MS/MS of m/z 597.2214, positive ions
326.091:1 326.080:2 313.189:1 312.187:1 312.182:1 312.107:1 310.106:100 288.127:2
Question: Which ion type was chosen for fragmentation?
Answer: [2M+Na]+
Question: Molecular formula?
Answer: C16H17NO4
Question: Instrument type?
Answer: Bruker timsTOF Pro 2
Question: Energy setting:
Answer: 20 eV
Question: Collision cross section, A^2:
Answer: 255.7
